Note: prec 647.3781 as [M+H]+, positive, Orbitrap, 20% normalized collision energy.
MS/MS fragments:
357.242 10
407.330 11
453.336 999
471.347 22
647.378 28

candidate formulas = C36H54O10 (-1.4 ppm), C31H53F6N2O3P (+1.6 ppm), C39H55N2O2PS (-2.1 ppm), C38H60ClO2PS (-4.9 ppm); 209 CHNOPSFCl formulas within 5 ppm
formula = C36H54O10
class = Prenol lipids
np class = Terpenoids / Triterpenoids
groups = carboxylic acid, ketone, alcohol, glycoside
smiles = CC1(C(=O)O)CCC2(C)CCC3(C)C(=CC(=O)C4C5(C)CCC(OC6OC(C(=O)O)C(O)C(O)C6O)C(C)(C)C5CCC43C)C2C1
name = Monoglucuronylglycyrrhetinic acid
main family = Fabaceae
